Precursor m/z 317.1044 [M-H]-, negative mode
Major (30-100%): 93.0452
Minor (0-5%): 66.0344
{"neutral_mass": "318.1117", "candidate_formulas": "C18H14N4O2 (0.0 ppm), C12H21F3O4S (+1.3 ppm), C15H18ClF3N2 (+1.9 ppm), C7H17ClF2N8O2 (-4.5 ppm); 32 CHNOPSFCl formulas within 5 ppm", "formula": "C18H14N4O2", "rdbe": "14", "groups": "amide; benzene ring; pyridine", "smiles": "O=C(Nc1ccccc1C(=O)Nc1ccccn1)c1cccnc1", "instrument": "Orbitrap ID-X", "collision_energy": "NCE 60"}
